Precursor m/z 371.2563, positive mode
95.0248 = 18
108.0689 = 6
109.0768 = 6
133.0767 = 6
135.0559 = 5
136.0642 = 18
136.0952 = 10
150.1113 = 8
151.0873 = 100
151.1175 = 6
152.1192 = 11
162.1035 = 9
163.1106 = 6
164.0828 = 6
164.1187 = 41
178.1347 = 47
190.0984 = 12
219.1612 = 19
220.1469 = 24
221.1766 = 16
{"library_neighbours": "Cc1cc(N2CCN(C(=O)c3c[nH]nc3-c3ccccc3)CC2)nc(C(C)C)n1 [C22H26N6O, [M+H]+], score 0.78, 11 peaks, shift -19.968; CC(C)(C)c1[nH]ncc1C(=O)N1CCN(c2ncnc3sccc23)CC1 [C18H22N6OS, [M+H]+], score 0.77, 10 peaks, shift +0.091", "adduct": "[M+H]+", "candidate_formulas": "C17H31FN6O2 (-0.6 ppm), C19H34F4O2 (-1.3 ppm), C20H30N6O (+2.5 ppm), C15H36FN4O3P (-5.1 ppm); 27 CHNOPSFCl formulas within 10 ppm", "formula": "C20H30N6O", "fragments": "178.1347 C10H16N3+; 164.1187 C9H14N3+; 151.0873 C8H11N2O+", "groups": "amide, piperazine, pyrazole, pyrimidine", "smiles": "Cc1cc(N2CCN(C(=O)c3cn[nH]c3C(C)(C)C)CC2)nc(C(C)C)n1", "instrument": "Bruker timsTOF Pro 2", "collision_energy": "60 eV", "ccs": "202.4"}
